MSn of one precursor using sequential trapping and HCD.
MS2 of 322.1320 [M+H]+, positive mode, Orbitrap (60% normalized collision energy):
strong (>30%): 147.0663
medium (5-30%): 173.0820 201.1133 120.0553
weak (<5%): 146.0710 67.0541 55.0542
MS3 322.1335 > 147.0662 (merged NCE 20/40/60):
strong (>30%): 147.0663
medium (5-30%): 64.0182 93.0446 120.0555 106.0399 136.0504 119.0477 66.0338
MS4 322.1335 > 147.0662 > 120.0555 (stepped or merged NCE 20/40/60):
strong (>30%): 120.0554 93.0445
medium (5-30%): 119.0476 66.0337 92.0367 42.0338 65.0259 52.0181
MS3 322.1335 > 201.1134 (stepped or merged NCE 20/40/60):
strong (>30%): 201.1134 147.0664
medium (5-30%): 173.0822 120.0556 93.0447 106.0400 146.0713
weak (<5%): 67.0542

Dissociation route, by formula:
C14H20N5O2S+ -(C7H13NO2S)-> C7H7N4+ -(CHN)-> C6H6N3+
C14H20N5O2S+ -(C3H7NO2S)-> C11H13N4+
1. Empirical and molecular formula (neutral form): C14H19N5O2S
2. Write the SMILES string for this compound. O=S(=O)(NC1CCN(c2nccn3nccc23)CC1)C1CC1
